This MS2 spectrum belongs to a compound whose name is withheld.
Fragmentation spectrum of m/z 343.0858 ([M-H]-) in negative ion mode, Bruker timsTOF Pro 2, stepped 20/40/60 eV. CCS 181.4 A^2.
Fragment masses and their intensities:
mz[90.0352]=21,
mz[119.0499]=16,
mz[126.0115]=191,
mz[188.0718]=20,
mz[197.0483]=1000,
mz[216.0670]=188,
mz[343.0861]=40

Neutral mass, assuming [M-H]-: 343.0858 + 1.0073 = 344.0931 Da.
91 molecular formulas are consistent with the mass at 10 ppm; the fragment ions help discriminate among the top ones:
C13H14F2N4O5 -0.4 ppm, 100%
C18H17ClN2O3 +0.9 ppm, 100%
C17H17N2O4P +1.4 ppm, 100%
C16H13FN4O4 +2.9 ppm, 100%
C14H18F2N4S2 -3.0 ppm, 100%
The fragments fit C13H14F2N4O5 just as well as C18H17ClN2O3, but the true formula is C18H17ClN2O3 (+0.9 ppm, RDBE 11).
Explaining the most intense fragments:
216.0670 C12H10NO3-, loss of C6H6ClN
197.0483 C9H10ClN2O-, loss of C9H6O2
126.0115 C6H5ClN-, loss of C12H11NO3
Pretty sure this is CN(CC(=O)Nc1ccccc1Cl)C(=O)C1COc2ccccc21 - formula checks out as C18H17ClN2O3.
